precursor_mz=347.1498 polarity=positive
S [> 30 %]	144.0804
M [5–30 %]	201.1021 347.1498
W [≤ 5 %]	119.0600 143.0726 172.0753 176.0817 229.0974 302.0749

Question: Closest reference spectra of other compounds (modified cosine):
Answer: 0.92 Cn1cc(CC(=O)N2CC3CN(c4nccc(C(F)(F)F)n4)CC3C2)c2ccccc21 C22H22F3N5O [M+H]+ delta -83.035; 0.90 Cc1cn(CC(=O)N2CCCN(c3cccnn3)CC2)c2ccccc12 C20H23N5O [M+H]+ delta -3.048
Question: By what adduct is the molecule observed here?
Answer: [M+H]+
Question: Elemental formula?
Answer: C20H18N4O2
Question: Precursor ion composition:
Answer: C20H19N4O2+
Question: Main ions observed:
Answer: 201.1021 C12H13N2O+, 176.0817 C9H10N3O+, 144.0804 C10H10N+
Question: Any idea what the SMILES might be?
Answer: Cn1cc(CC(=O)NCc2nc(-c3ccccc3)no2)c2ccccc21
Question: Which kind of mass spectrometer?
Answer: Orbitrap ID-X
Question: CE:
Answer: NCE 15/20/30/60 merged
